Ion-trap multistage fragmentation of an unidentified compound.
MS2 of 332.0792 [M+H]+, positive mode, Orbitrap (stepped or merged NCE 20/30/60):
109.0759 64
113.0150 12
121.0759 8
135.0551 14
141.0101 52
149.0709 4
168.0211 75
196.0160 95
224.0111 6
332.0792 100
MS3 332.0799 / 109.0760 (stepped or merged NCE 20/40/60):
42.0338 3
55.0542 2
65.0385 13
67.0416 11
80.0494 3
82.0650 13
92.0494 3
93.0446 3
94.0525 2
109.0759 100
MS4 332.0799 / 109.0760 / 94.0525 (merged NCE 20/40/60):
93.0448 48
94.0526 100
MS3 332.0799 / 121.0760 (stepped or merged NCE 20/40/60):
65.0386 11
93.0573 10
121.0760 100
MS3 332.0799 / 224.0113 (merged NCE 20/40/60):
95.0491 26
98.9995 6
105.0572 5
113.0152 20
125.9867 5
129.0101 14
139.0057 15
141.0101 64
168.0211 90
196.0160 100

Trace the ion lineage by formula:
C16H15ClN3O3+, minus C10H6ClNO3 gives C6H9N2+, minus CH3 gives C5H6N2+
C16H15ClN3O3+, minus C9H6ClNO3 gives C7H9N2+
C16H15ClN3O3+, minus C6H8N2 gives C10H7ClNO3+
1. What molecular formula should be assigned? C16H14ClN3O3
2. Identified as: 2-(6-chloro-3-oxo-2,3-dihydro-4H-1,4-benzoxazin-4-yl)-N-(4-methylpyridin-3-yl)acetamide
3. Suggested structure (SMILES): Cc1ccncc1NC(=O)CN1C(=O)COc2ccc(Cl)cc21
